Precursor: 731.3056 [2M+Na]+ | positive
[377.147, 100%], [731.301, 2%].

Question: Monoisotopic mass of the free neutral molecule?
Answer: 354.1580
Question: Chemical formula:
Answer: C20H22N2O4
Question: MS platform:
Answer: Bruker timsTOF Pro 2
Question: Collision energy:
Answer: 20 eV
Question: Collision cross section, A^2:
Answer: 270.6
